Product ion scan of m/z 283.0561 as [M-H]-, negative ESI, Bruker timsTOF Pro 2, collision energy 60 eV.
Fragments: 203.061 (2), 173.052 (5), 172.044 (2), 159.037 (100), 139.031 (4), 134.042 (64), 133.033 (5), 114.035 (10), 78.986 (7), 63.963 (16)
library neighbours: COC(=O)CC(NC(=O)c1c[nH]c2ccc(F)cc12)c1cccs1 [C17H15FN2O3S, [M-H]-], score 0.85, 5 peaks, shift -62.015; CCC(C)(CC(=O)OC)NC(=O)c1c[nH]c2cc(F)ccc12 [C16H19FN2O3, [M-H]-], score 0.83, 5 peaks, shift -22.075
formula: C12H13FN2O3S
fragments: 159.037 C9H4FN2-, 134.042 C8H5FN-, 63.963 O2S-
groups: amide; sulfone; benzene ring; indole; aryl fluoride
smiles: CS(=O)(=O)CCNC(=O)c1c[nH]c2ccc(F)cc12
